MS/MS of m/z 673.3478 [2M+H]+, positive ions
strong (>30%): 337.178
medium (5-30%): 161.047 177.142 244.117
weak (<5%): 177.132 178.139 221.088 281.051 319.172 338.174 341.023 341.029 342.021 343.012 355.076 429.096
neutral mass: 336.1699
formula: C18H20N6O
groups: amide; aniline nitrogen; benzene ring; piperidine; pyrimidine
smiles: O=C(Cc1nc2ncccn2n1)N1CCC(Nc2ccccc2)CC1
instrument: Bruker timsTOF Pro 2
collision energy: 40 eV
ccs: 240.4
